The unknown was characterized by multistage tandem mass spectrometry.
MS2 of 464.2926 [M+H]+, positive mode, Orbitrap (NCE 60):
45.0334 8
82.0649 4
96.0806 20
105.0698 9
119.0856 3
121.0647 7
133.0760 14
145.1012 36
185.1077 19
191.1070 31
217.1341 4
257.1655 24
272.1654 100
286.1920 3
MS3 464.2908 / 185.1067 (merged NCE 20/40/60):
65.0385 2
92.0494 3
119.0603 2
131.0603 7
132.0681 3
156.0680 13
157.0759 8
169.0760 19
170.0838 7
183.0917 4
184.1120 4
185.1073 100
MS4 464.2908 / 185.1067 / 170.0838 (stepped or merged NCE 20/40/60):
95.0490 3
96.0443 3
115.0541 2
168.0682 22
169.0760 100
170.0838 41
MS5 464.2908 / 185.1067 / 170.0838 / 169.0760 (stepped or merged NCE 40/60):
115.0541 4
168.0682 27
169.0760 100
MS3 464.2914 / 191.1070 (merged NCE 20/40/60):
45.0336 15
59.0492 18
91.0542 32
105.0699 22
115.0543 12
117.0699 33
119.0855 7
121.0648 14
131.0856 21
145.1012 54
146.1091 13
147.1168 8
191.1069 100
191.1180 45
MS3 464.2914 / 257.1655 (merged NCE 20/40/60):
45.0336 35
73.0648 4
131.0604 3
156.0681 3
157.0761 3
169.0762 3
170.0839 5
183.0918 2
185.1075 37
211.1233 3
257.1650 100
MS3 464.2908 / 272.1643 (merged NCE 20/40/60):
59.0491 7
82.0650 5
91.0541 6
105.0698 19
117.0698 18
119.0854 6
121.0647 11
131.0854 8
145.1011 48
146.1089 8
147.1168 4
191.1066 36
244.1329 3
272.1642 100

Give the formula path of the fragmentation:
C28H38N3O3+, minus C16H25NO3 gives C12H13N2+, minus CH3 gives C11H10N2+, minus H gives C11H9N2+
C28H38N3O3+, minus C16H23N3O gives C12H15O2+
C28H38N3O3+, minus C12H17NO2 gives C16H21N2O+
C28H38N3O3+, minus C11H16N2O gives C17H22NO2+
Formula: C28H37N3O3. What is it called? Bilastine. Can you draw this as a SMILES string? C1CN(CCc2ccc(C(C)(C)C(=O)O)cc2)CCC1c1nc2ccccc2n1CCOCC.
